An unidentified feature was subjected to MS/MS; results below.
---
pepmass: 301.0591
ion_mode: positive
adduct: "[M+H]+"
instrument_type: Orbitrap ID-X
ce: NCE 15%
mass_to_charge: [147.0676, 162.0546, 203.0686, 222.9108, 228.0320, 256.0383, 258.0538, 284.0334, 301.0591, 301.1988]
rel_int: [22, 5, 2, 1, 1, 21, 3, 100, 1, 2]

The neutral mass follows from [M+H]+ as 301.0591 - 1.0073 = 300.0518 Da.
Q: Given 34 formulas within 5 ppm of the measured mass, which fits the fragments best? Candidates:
C12H9N6O2P -2.1 ppm, 99%
C8H14F2N4O2S2 -2.7 ppm, 98%
C13H9ClN6O -2.7 ppm, 95%
C10H12N4O5S -3.4 ppm, 99%
C8H6F2N8O3 -4.2 ppm, 83%
Candidates C10H12N4O5S and C12H9N6O2P share identical fragment coverage; final call C10H12N4O5S (-3.4 ppm, RDBE 7).
How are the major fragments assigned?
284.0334 C10H10N3O5S+, loss of ammonia (H3N)
256.0383 C9H10N3O4S+, loss of formamide (or NH3 + CO) (CH3NO)
On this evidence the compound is Carbazochrome sulfonic acid (C10H12N4O5S), SMILES CN1c2cc(O)c(N=NC(N)=O)cc2CC1S(=O)(=O)O.
Class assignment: Organoheterocyclic compounds / Indoles and derivatives
